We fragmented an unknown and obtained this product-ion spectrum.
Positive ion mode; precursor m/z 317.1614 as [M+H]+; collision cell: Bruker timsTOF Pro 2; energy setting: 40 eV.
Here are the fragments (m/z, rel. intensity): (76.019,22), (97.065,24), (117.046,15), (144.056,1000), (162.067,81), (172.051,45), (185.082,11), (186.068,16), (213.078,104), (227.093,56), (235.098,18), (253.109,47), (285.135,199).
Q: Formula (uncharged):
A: C16H20N4O3
Q: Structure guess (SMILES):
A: COCC1CC(OC)CN1C(=O)c1cc(-n2cccn2)ccn1
